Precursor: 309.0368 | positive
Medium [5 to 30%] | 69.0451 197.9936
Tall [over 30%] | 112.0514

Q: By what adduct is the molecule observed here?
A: [M+H]+
Q: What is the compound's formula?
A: C10H8ClF3N4O2
Q: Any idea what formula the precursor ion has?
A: C10H9ClF3N4O2+
Q: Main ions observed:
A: 197.9936 C6H4ClF3NO+
Q: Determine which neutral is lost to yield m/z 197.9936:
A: C4H5N3O
Q: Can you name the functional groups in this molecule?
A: pyridine, trifluoromethyl, aryl chloride
Q: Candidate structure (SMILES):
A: Cn1nc(Cn2cc(C(F)(F)F)cc(Cl)c2=O)[nH]c1=O
Q: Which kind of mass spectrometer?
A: Bruker timsTOF Pro 2
Q: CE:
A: 40 eV
Q: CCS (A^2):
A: 164.3
